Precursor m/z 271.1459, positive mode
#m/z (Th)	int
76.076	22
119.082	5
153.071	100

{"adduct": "[M+H]+", "formula": "C13H19FN2O3", "smiles": "COc1ccc(C(C)NC(=O)NCC(C)O)cc1F", "instrument": "Bruker timsTOF Pro 2", "collision_energy": "20 eV", "ccs": "160.9"}
